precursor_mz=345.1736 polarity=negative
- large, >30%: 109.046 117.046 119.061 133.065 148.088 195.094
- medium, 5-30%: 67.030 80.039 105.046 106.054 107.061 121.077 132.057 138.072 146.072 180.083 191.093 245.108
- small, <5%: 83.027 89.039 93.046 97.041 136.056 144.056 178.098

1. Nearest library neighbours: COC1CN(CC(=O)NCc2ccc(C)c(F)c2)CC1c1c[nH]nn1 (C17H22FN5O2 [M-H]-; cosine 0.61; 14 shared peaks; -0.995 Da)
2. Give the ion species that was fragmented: [M-H]-
3. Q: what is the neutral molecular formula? C18H23FN4O2
4. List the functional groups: amide, methoxy, tertiary amine, benzene ring, pyrrolidine, imidazole, aryl fluoride
5. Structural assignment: COC1CC(c2ncc[nH]2)N(CC(=O)NCc2ccc(C)c(F)c2)C1
6. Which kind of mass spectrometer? Bruker timsTOF Pro 2
7. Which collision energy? 40 eV
8. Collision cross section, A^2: 185.4
